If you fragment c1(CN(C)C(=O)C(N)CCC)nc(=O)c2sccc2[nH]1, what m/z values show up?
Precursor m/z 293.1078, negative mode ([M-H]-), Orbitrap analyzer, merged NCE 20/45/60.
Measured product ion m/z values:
    [41.998, 19] "CNO-"
    [107.991, 4]
    [150.997, 11] "C6H3N2OS-"
    [164.004, 11] "C7H4N2OS-"
    [165.012, 3] "C7H5N2OS-"
    [178.007, 3] "C7H4N3OS-"
    [194.039, 100] "C8H8N3OS-"
    [293.107, 91] "C13H17N4O2S-"
